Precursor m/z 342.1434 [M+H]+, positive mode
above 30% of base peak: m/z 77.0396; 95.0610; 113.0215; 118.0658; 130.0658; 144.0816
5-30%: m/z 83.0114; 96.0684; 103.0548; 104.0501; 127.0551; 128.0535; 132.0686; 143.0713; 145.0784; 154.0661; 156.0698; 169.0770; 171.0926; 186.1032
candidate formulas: C13H19F4N3O3 (-0.4 ppm), C16H18F3N3O2 (+3.0 ppm), C15H29Cl2NOS (+4.2 ppm), C13H22F3N3O2S (-6.9 ppm); 55 CHNOPSFCl formulas within 10 ppm
formula: C16H18F3N3O2
precursor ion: C16H19F3N3O2+
smiles: Cc1nn(-c2ccccc2)c(C)c1NC(=O)CCOCC(F)(F)F
instrument: Bruker timsTOF Pro 2
collision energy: 60 eV
ccs: 177.3
